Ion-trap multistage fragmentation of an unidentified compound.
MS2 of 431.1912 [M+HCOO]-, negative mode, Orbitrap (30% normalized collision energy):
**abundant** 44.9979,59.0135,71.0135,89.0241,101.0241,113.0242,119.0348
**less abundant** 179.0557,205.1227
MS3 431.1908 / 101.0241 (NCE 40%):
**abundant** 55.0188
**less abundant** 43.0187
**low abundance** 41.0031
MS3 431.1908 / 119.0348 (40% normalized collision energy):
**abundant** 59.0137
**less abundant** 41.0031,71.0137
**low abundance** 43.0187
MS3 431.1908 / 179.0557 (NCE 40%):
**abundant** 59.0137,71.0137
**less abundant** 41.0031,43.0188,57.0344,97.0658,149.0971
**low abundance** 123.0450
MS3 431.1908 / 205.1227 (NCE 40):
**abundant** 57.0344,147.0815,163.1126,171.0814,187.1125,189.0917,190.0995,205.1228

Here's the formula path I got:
C20H31O10-, minus C16H26O7 gives C4H5O3-
C20H31O10-, minus C16H24O6 gives C4H7O4-
C20H31O10-, minus C14H20O4 gives C6H11O6-
C20H31O10-, minus C7H14O8 gives C13H17O2-
- What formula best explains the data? C19H30O8
- NP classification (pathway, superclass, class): Terpenoids / Apocarotenoids / Megastigmanes
- SMILES: OC1C(CO)OC(OC(C=CC2C(C)=CC(=O)CC2(C)C)CO)C(O)C1O
- In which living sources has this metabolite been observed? Opuntia ficus-indica
